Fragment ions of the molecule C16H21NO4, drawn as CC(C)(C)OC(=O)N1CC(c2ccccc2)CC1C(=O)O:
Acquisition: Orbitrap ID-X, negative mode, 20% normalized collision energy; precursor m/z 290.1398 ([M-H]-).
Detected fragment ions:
73.066	3
112.004	17
142.087	17
172.076	6
173.060	4
190.087	22
216.067	25
290.140	100
